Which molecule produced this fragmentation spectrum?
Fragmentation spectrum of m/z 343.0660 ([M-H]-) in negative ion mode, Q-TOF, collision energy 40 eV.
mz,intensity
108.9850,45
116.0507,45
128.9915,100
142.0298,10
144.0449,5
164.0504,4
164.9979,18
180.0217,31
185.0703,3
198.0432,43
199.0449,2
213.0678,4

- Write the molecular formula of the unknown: C18H14ClFN2O2
- Compound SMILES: c1(C#C)cccc(NC(=O)CN(C)C(=O)c2ccc(Cl)cc2F)c1
